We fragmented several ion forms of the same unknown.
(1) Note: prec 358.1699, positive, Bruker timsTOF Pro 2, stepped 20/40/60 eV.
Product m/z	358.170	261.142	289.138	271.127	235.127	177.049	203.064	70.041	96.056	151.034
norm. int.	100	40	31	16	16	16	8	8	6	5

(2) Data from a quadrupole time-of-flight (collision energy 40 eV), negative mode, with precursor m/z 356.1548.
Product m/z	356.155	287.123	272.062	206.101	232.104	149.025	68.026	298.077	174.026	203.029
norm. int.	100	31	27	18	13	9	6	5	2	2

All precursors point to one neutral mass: 357.1626 from 358.1699 as [M+H]+; 357.1621 from 356.1548 as [M-H]-.
1. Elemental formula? C18H23N5OS
2. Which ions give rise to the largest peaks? from the [M+H]+ precursor, 289.138 C16H21N2OS+; 271.127 C16H19N2S+; 261.142 C15H21N2S+; 235.127 C13H19N2S+; 177.049 C9H9N2S+
3. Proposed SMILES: C1c2sc(NC(=O)C(C)n3cncn3)c(C#N)c2CCC1C(C)(C)C
